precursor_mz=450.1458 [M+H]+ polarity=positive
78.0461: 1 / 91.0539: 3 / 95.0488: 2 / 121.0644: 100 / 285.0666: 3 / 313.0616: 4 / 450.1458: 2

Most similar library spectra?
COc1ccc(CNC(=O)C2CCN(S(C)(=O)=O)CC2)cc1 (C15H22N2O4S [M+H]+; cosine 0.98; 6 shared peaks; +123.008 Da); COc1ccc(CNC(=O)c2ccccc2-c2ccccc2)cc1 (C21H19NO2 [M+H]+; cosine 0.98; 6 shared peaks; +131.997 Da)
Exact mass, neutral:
449.1385
Candidate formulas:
C22H22F3N3O2S (+0.1 ppm), C10H22F6N7O4P (+2.3 ppm), C11H24F5N5O6S (+4.0 ppm); 122 CHNOPSFCl formulas within 5 ppm
What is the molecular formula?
C22H22F3N3O2S
Main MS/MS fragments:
313.0616 C14H12F3N2OS+; 121.0644 C8H9O+
Enter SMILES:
COc1ccc(CNC(=O)CSc2nc3c(c(C(F)(F)F)c2C#N)CCCCC3)cc1
Instrument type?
Orbitrap ID-X
CE:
NCE 15/20/60 merged
